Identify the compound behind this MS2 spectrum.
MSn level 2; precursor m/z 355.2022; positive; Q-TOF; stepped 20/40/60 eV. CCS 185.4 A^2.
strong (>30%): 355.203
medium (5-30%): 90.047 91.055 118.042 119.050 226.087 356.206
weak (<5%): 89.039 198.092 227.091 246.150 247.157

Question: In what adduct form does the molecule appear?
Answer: [M+H]+
Question: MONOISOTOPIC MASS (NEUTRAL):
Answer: 354.1943
Question: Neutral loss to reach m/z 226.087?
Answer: C7H15NO
Question: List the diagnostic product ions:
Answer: 91.055 = benzyl/tropylium
Question: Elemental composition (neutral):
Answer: C21H26N2O3
Question: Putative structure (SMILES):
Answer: COCC1CCN(C(=O)c2cccc(COc3ccc(C)nc3)c2)CC1
Question: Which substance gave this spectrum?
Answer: 5-({3-[4-(methoxymethyl)piperidine-1-carbonyl]phenyl}methoxy)-2-methylpyridine
